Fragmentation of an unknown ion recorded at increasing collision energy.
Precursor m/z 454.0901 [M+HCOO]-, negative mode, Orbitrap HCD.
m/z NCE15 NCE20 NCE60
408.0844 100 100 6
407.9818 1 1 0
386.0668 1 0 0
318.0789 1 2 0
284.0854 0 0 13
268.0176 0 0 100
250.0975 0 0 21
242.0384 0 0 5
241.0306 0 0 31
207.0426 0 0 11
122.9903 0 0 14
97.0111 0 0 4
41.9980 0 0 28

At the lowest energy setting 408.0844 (C21H18N3O2S2-) is the base peak; at the highest, 268.0176 (C13H6N3O2S-) is.
{"formula": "C21H19N3O2S2", "smiles": "CC(C)N1C(=O)c2cccnc2Sc2cc(NC(=O)Cc3ccsc3)ccc21"}
